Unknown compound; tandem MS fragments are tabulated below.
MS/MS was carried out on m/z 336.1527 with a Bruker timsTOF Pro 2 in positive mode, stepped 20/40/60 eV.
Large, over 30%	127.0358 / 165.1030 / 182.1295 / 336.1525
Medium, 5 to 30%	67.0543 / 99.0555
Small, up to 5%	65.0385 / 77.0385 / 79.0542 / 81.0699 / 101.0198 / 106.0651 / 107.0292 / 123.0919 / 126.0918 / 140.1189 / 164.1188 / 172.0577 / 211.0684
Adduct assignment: [M+H]+
Q: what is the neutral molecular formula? C17H19F2N3O2
What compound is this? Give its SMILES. N(C(=O)Cc1cccc(F)c1F)C1CCC(Cc2nnc(C)o2)C1
